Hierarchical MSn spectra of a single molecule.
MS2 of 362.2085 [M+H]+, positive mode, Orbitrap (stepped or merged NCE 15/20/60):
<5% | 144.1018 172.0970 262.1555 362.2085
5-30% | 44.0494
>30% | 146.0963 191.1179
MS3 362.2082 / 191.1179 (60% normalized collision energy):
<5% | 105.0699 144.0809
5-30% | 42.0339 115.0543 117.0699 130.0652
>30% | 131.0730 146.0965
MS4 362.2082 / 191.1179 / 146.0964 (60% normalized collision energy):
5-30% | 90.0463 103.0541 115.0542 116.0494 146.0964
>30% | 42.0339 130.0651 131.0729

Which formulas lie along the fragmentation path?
C19H28N3O4+, minus C8H13NO3 gives C11H15N2O+, minus CH3NO gives C10H12N+
FORMULA: C19H27N3O4
NAME: Semagacestat
SMILES: CC(NC(=O)C(O)C(C)C)C(=O)NC1C(=O)N(C)CCc2ccccc21
